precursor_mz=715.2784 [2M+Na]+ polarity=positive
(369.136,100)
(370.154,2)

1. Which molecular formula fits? C17H22N4O2S
2. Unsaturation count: 9
3. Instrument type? Bruker timsTOF Pro 2
4. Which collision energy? 20 eV
5. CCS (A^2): 270.9
